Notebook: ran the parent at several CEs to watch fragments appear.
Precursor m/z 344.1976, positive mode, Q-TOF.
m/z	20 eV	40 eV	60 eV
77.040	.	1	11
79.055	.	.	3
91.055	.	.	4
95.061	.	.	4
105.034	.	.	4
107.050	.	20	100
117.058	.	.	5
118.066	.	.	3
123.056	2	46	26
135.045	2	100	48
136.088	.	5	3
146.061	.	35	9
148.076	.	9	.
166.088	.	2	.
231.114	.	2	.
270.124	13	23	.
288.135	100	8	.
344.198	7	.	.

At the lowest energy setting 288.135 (C15H18N3O3+) is the base peak; at the highest, 107.050 (C7H7O+) is.
- Adduct: [M+H]+
- Chemical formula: C19H25N3O3
- Candidate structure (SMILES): CCc1c(C(=O)N(C)Cc2ccc(C(=O)O)cc2)cnn1C(C)(C)C
- Common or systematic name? 4-{[1-(1-tert-butyl-5-ethyl-1H-pyrazol-4-yl)-N-methylformamido]methyl}benzoic acid
